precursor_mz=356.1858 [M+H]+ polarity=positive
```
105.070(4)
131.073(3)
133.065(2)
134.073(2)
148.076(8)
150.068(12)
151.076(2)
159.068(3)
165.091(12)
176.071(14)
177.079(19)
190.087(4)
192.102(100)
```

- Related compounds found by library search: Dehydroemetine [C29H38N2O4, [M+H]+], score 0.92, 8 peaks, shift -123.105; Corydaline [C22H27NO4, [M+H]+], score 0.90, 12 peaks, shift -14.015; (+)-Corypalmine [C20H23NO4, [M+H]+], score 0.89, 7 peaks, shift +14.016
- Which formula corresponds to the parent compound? C21H25NO4
- Major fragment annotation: 192.102 C11H14NO2+; 190.087 C11H12NO2+; 177.079 C10H11NO2+; 176.071 C10H10NO2+; 165.091 C10H13O2+; 150.068 C9H10O2+; 148.076 C9H10NO+; 105.070 C8H9+
- IHD? 10
- Is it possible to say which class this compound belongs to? Alkaloids and derivatives > Protoberberine alkaloids and derivatives
- Name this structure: Rotundine
- Can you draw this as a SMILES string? COc1cc2c(cc1OC)C1Cc3ccc(OC)c(OC)c3CN1CC2
- Family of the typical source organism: Papaveraceae
- Instrument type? Orbitrap ID-X
- Collision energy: NCE 60%
